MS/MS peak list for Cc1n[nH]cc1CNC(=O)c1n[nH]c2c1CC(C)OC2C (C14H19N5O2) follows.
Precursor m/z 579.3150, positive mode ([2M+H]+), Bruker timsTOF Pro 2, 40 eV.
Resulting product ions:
strong (>30%): 95.061 [C5H7N2+] 196.109 [C9H14N3O2+] 208.107 [C10H14N3O2+]
weak (<5%): 32.028
Ion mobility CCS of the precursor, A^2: 247.5
